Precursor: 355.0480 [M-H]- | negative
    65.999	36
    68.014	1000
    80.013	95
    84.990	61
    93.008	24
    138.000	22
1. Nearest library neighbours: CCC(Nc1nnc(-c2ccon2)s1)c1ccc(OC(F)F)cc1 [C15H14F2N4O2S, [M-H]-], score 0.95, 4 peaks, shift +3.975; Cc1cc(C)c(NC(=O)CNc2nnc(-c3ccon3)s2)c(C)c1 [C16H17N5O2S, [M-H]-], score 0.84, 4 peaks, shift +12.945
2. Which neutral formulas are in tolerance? C14H11F3N4O2S (-0.6 ppm), C11H12F4N4O3S (-3.8 ppm), C9H17F4N2O4PS (-8.4 ppm); 140 CHNOPSFCl formulas within 10 ppm
3. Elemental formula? C14H11F3N4O2S
4. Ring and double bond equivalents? 10
5. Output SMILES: CC(Nc1nnc(-c2ccon2)s1)c1ccc(OC(F)(F)F)cc1
6. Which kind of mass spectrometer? Bruker timsTOF Pro 2
7. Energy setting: 40 eV
8. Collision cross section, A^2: 180.1
